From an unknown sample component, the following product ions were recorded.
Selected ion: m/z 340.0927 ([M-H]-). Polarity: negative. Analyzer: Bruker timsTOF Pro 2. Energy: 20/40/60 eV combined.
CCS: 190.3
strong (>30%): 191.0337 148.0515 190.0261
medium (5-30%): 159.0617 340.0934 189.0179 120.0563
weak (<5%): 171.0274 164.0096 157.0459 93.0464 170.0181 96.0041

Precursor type [M-H]-; M(neutral) = 340.0927 + 1.0073 = 341.1000 Da.
Mass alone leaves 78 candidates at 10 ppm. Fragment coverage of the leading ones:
C18H16FN3OS +0.5 ppm, 100%
C15H14F3N3O3 +3.7 ppm, 100%
C8H17F2N9S2 -4.9 ppm, 100%
Candidates C18H16FN3OS and C15H14F3N3O3 share identical fragment coverage; final call C18H16FN3OS (+0.5 ppm, RDBE 12).
Going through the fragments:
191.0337 C11H8FS-, loss of C7H7N3O
190.0261 C11H7FS-, loss of C7H8N3O
189.0179 C11H6FS-, loss of C7H9N3O
171.0274 C11H7S-, loss of C7H8FN3O
148.0515 C7H6N3O-, loss of C11H9FS
120.0563 C6H6N3-, loss of C12H9FOS
So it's Cc1nccc(CNC(=O)c2cc(-c3ccc(F)cc3)c(C)s2)n1, which fits C18H16FN3OS.
